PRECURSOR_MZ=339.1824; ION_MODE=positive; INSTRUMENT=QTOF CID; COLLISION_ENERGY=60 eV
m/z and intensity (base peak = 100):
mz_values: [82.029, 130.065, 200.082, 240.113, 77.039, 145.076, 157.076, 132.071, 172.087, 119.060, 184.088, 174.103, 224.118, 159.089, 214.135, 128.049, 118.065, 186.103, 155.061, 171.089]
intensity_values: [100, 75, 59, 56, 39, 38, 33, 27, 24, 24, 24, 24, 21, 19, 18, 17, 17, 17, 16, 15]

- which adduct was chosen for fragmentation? [M+H]+
- Anyone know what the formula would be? C19H22N4O2
- Enter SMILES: Cc1cc(C(=O)Nc2c(C)c(C(C)(C)C)nn2-c2ccccc2)on1
